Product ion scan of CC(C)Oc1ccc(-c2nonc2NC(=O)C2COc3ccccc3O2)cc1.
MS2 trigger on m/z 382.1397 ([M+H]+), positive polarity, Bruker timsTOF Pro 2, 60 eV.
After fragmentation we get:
201.066,"6"[C11H9N2O2+] 174.080,"4"[C10H10N2O+] 149.048,"5"[C8H7NO2+] 148.040,"5"[C8H6NO2+] 147.056,"2"[C8H7N2O+]
135.044,"12"[C8H7O2+] 132.045,"2"[C8H6NO+] 121.029,"100"[C7H5O2+] 119.037,"57"[C7H5NO+] 109.028,"2"[C6H5O2+]
107.049,"4"[C7H7O+] 93.034,"13"[C6H5O+] 91.041,"3" 79.054,"2"[C6H7+] 77.039,"4"[C6H5+]
Collision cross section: 186.7
